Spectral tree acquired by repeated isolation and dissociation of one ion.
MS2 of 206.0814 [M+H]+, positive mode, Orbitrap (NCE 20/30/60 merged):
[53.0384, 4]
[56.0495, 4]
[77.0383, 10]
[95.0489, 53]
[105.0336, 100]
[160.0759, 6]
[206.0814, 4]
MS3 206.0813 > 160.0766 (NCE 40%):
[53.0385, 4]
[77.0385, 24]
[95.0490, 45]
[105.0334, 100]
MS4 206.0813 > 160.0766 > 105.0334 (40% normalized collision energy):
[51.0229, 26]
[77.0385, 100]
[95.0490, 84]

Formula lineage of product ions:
C11H12NO3+ -(CH2O2)-> C10H10NO+ -(C3H5N)-> C7H5O+
So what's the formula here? C11H11NO3. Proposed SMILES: O=C(O)C1CCN1C(=O)c1ccccc1.
